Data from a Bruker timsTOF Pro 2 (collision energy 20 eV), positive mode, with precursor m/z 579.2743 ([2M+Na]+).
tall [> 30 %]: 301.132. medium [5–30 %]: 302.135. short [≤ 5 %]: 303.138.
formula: C18H18N2O
precursor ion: C36H36N4NaO2+
